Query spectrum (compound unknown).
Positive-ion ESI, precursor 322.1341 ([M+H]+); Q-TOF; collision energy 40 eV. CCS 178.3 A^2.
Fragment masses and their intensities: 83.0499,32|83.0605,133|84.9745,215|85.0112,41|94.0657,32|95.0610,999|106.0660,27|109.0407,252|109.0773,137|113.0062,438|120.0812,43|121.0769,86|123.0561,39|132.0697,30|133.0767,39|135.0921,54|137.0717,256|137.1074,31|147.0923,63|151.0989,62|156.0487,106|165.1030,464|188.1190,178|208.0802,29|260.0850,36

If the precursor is [M+H]+, then M = 322.1341 - 1.0073 = 321.1268 Da.
46 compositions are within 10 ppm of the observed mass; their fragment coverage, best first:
C11H20FN5O3S -0.8 ppm, 100%
C14H19N5O2S +2.7 ppm, 100%
C12H24N3O3PS -2.4 ppm, 95%
Tied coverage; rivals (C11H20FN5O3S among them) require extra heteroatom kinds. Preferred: C14H19N5O2S, +2.7 ppm, RDBE 8.
The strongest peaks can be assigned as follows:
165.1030 C9H13N2O+, loss of C5H7N3OS
137.0717 C7H9N2O+, loss of C7H11N3OS
121.0769 C7H9N2+, loss of C7H11N3O2S
109.0773 C6H9N2+, loss of C8H11N3O2S
109.0407 C5H5N2O+, loss of C9H15N3OS
95.0610 C5H7N2+, loss of C9H13N3O2S
83.0605 C4H7N2+, loss of C10H13N3O2S
Fragment-to-structure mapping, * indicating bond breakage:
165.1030 *C1CCCOC1c1cnn(C)c1
137.0717 *CCOC(*)c1cnn(C)c1
109.0407 *OC(*)c1cnn(C)c1
95.0610 *C(*)c1cnn(C)c1
Match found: C14H19N5O2S / CCc1nnsc1C(=O)NC1CCCOC1c1cnn(C)c1
